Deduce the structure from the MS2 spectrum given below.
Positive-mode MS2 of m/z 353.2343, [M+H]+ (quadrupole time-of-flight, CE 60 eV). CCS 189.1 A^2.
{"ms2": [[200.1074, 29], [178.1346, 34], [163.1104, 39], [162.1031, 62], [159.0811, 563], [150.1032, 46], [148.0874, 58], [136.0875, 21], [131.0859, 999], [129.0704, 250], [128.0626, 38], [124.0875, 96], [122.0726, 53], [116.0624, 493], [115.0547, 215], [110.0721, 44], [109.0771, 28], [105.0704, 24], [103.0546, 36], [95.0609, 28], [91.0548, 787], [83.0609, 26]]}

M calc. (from [M+H]+): 353.2343 - 1.0073 = 352.2270 Da
10 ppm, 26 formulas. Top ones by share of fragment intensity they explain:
C18H29FN4O2 -1.2 ppm, 99%
C21H28N4O +2.0 ppm, 99%
C18H32N4OS -7.5 ppm, 99%
Parsimony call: C21H28N4O (+2.0 ppm, RDBE 10) beats C18H29FN4O2, which covers the fragments equally but needs more heteroatom kinds.
What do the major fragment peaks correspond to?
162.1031 C9H12N3+, loss of C12H17NO
159.0811 C11H11O+, loss of C10H18N4
148.0874 C8H10N3+, loss of C13H19NO
131.0859 C10H11+, loss of C11H18N4O
129.0704 C10H9+, loss of C11H20N4O
124.0875 C6H10N3+, loss of C15H19NO
116.0624 C9H8+, loss of C12H21N4O
115.0547 C9H7+, loss of C12H22N4O
91.0548 C7H7+, loss of C14H22N4O; benzyl/tropylium
Substructure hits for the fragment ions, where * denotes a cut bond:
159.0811 *C(=O)c1ccc(C)c2c1CCC2
131.0859 *c1ccc(C)c2c1CCC2
129.0704 *c1ccc(C)c2c1CCC2
116.0624 *c1ccc(*)c2c1CCC2
Identified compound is N-[1-(1,3-dimethyl-1H-pyrazol-5-yl)piperidin-3-yl]-7-methyl-2,3-dihydro-1H-indene-4-carboxamide; C21H28N4O; Cc1cc(N2CCCC(NC(=O)c3ccc(C)c4c3CCC4)C2)n(C)n1
